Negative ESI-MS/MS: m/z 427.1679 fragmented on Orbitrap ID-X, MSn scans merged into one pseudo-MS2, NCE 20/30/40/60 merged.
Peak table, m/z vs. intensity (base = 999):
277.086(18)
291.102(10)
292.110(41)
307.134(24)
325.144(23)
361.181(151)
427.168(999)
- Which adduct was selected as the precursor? [M+Cl]-
- Monoisotopic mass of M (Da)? 392.1999
- Formula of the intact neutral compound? C22H29FO5
- Formula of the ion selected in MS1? C22H29ClFO5-
- Fragment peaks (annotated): 361.181 C21H26FO4-, 292.110 C19H16O3-
- RDB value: 8
- Propose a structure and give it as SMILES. CC1CC2C3CCC4=CC(=O)C=CC4(C)C3(F)C(O)CC2(C)C1(O)C(=O)CO
